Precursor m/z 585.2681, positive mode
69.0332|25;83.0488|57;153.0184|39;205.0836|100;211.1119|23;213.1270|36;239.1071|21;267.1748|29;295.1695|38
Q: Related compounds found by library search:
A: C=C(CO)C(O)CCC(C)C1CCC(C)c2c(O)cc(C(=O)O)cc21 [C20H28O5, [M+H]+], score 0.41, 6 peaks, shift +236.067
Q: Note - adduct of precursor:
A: [M+Na]+
Q: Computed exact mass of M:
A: 562.2778
Q: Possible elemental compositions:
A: C30H42O10 (+1.9 ppm), C24H44ClFN8S2 (-2.5 ppm), C34H40ClFN2O2 (+4.7 ppm); 178 CHNOPSFCl formulas within 5 ppm
Q: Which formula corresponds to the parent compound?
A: C30H42O10
Q: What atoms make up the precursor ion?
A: C30H42NaO10+
Q: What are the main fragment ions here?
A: 205.0836 C10H14NaO3+; 153.0184 C7H5O4+; 83.0488 C5H7O+
Q: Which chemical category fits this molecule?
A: Lipids and lipid-like molecules > Prenol lipids > Diterpenoids
Q: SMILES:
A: CCCC(=O)OC1C(C)CC2(OC(C)=O)C(=O)C3(C)C4CC(C)(C)C(OC(C)=O)C4C(=O)C3(C)C(OC(C)=O)C12
Q: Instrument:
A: Orbitrap ID-X
Q: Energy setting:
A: NCE 45
